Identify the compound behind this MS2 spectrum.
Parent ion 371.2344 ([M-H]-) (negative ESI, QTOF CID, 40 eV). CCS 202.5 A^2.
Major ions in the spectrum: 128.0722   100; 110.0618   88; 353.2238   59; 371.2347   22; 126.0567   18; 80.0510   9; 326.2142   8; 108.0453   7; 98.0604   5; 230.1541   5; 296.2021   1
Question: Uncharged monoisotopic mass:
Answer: 372.2413
Question: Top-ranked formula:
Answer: C22H32N2O3
Question: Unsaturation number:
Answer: 8
Question: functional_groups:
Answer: amide; benzene ring
Question: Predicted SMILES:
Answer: C(N)(=O)C1(CNC(=O)c2ccc3c(c2)C(C)(C)CCC3(C)C)CCOCC1
Question: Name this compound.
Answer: 4-{[(5,5,8,8-tetramethyl-5,6,7,8-tetrahydronaphthalen-2-yl)formamido]methyl}oxane-4-carboxamide
